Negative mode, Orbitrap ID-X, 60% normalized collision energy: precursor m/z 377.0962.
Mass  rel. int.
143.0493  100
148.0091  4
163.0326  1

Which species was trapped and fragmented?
[M-H]-
Neutral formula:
C21H18N2O3S
Please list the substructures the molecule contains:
carboxylic acid, thioether, benzene ring, imidazole
Output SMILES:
O=C(O)Cn1c(SCCOc2cccc3ccccc23)nc2ccccc21
